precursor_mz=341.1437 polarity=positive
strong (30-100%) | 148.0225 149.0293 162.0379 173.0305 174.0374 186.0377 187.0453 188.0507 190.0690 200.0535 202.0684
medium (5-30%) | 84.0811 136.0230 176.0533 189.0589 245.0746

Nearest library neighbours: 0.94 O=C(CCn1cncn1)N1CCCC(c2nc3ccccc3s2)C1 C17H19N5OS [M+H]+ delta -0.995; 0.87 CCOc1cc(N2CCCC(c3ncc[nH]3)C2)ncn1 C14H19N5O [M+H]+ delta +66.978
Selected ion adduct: [M+H]+
Which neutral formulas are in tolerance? C18H20N4OS (+1.9 ppm), C14H20N4O6 (-5.5 ppm), C16H30Cl2OS (-8.9 ppm); 59 CHNOPSFCl formulas within 10 ppm
Which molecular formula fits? C18H20N4OS
Precursor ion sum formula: C18H21N4OS+
What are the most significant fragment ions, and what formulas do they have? 202.0684 C12H12NS+; 187.0453 C11H9NS+; 174.0374 C10H8NS+; 173.0305 C10H7NS+; 148.0225 C8H6NS+
Structure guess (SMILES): c1ccc2sc(C3CCCN(C(=O)CCn4ccnc4)C3)nc2c1
MS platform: Bruker timsTOF Pro 2
Which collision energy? 60 eV
CCS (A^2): 169.4
